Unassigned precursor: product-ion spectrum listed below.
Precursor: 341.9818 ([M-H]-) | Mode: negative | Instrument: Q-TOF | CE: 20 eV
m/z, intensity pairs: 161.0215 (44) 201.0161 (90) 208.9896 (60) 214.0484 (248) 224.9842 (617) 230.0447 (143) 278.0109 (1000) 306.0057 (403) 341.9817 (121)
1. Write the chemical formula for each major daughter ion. 306.0057 C11H7F3NO4S-; 278.0109 C10H7F3NO3S-; 208.9896 C7H4F3O2S-
2. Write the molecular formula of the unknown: C11H9ClF3NO4S
3. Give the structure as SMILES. O=C(O)C1CCN1S(=O)(=O)c1cc(C(F)(F)F)ccc1Cl
4. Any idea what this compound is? 1-[2-chloro-5-(trifluoromethyl)benzenesulfonyl]azetidine-2-carboxylic acid
